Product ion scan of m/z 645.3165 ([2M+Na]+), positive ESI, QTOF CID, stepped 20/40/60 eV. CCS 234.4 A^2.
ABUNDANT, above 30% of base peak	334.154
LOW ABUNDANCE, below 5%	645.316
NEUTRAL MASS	311.1634
FORMULA	C18H21N3O2
